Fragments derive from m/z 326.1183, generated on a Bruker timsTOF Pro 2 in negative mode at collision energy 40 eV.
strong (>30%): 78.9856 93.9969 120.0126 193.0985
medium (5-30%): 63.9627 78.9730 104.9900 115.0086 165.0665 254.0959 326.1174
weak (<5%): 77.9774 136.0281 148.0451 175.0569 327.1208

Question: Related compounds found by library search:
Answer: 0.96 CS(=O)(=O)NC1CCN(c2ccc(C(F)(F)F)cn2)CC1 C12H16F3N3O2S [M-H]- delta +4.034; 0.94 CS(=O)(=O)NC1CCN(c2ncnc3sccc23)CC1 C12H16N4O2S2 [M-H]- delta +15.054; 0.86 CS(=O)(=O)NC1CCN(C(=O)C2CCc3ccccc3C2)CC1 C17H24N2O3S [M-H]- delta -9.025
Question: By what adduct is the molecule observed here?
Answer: [M-H]-
Question: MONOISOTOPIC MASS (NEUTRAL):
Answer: 327.1253
Question: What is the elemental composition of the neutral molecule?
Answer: C14H21N3O4S
Question: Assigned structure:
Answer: CCOC(=O)c1ccc(N2CCC(NS(C)(=O)=O)CC2)nc1
